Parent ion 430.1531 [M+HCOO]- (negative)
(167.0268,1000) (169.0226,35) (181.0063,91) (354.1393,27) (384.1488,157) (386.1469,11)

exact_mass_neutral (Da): 385.1557. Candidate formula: C21H24ClN3O2. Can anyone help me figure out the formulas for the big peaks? 384.1488 C21H23ClN3O2-; 181.0063 C9H6ClO2-; 167.0268 C9H8ClO-. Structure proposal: Cc1ccc(N2CCC(NC(=O)C3COc4ccc(Cl)cc4C3)CC2)nc1. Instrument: Bruker timsTOF Pro 2. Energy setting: 40 eV. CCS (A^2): 289.0.
